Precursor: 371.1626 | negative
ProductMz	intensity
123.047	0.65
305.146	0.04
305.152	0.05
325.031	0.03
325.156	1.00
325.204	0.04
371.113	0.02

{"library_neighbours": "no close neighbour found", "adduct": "[M+HCOO]-", "neutral_mass": "326.1642", "formula": "C16H23FN2O4", "precursor_ion": "C17H24FN2O6-", "fragments": "325.156 C16H22FN2O4-", "rdbe": "6", "groups": "alcohol, methoxy, urea, benzene ring, pyrrolidine", "smiles": "COc1cccc(OC(C)CNC(=O)N2CC(F)CC2CO)c1", "instrument": "Bruker timsTOF Pro 2", "collision_energy": "20 eV", "ccs": "186.6"}
